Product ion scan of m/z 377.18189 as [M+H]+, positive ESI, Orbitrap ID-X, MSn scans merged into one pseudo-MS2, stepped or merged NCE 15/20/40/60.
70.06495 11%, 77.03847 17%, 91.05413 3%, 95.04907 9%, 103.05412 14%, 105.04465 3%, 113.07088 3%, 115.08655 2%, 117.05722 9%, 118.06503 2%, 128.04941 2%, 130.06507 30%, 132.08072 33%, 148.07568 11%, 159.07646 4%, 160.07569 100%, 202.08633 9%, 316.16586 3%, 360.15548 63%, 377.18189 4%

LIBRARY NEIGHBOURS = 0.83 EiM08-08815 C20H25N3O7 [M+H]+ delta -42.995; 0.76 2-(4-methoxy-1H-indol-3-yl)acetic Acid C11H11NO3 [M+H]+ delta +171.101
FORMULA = C18H24N4O5
FRAGMENTS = 360.15548 C18H22N3O5+, 160.07569 C10H10NO+, 148.07568 C9H10NO+, 132.08072 C9H10N+, 130.06507 C9H8N+, 117.05722 C8H7N+, 77.03847 C6H5+, 70.06495 C4H8N+
DIAGNOSTIC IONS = 77.03847 = phenyl
RDBE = 9
CLASS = Organic acids and derivatives > Carboxylic acids and derivatives > Amino acids, peptides, and analogues
SMILES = COc1cccc2ccn(CCC(=O)NC(CCCNC(N)=O)C(=O)O)c12
